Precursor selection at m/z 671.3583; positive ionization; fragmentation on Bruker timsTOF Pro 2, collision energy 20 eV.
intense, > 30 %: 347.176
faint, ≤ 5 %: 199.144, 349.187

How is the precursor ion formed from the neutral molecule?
[2M+Na]+
What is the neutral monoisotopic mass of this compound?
324.1849
What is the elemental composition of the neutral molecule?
C17H25FN2O3
Elemental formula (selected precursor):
C34H50F2N4NaO6+
How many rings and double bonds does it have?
6
Structure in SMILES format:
COC1CC(CN(C)C(=O)COc2cc(C)ccc2F)N(C)C1
